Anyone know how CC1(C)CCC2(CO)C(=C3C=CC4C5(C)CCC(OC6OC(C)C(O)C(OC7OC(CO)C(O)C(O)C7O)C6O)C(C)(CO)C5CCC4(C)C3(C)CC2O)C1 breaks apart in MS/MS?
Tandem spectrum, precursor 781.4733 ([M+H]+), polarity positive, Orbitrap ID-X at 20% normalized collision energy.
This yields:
       m/z I(rel) (%)        Ion
    75.043          8    C3H7O2+
    85.028          5    C4H5O2+
   129.054          3    C6H9O3+
   145.049          5    C6H9O4+
   147.064          4   C6H11O4+
   149.132          4    C11H17+
   187.148          3    C14H19+
   193.158          6   C13H21O+
   205.158          3   C14H21O+
   233.190          3   C16H25O+
   241.194          4    C18H25+
   271.206          3   C19H27O+
   379.299          5   C27H39O+
   389.320          5    C29H41+
   397.309          6  C27H41O2+
   407.331         20   C29H43O+
   419.330         17   C30H43O+
   425.340          7  C29H45O2+
   437.341         48  C30H45O2+
   455.352        100  C30H47O3+
